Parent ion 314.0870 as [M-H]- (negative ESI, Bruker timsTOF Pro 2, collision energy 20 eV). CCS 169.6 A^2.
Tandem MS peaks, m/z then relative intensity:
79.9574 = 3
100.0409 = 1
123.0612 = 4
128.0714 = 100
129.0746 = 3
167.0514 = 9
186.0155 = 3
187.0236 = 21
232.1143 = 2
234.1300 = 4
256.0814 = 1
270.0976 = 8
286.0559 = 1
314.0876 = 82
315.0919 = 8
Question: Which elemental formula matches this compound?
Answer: C14H18FNO4S
Question: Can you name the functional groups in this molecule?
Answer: carboxylic acid; sulfonamide; benzene ring; aryl fluoride
Question: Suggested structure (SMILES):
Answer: C(C(=O)O)N(C1CCC1)S(=O)(=O)Cc1ccc(C)c(F)c1
Question: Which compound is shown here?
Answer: 2-[N-cyclobutyl(3-fluoro-4-methylphenyl)methanesulfonamido]acetic acid
